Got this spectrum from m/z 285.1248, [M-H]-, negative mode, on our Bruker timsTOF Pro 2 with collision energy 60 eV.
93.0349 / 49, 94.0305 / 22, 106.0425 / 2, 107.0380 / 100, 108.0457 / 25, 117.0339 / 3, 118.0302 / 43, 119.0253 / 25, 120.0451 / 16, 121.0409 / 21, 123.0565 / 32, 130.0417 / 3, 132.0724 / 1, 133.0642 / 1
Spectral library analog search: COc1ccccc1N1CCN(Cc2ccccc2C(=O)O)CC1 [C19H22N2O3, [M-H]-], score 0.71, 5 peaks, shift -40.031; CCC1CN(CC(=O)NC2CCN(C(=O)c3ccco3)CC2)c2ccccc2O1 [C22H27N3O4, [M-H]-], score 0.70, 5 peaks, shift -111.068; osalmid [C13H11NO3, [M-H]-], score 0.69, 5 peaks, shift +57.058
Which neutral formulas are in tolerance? C7H20FN6O3P (+0.8 ppm), C16H18N2O3 (+1.2 ppm), C8H23ClN6OS (-7.6 ppm), C11H24F2N2S2 (-9.9 ppm); 32 CHNOPSFCl formulas within 10 ppm
Molecular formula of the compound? C16H18N2O3
Which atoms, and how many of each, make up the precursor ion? C16H17N2O3-
Fragment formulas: 123.0565 C6H7N2O-, 118.0302 C7H4NO-, 108.0457 C6H6NO-, 107.0380 C6H5NO-, 93.0349 C6H5O-
Moieties: alcohol, secondary amine, benzene ring, pyridine
Tentative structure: OCC1(NCc2ncccc2O)CCOc2ccccc21
